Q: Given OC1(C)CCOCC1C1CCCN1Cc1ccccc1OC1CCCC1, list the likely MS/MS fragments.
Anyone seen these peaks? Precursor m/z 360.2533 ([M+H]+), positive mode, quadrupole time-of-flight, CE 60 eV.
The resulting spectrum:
<mass>77.0396 79.0553 107.0498</mass>
<RelativeIntensity>22.9 13.8 100.0</RelativeIntensity>
<ann>"C6H5+" "C6H7+" "C7H7O+"</ann>
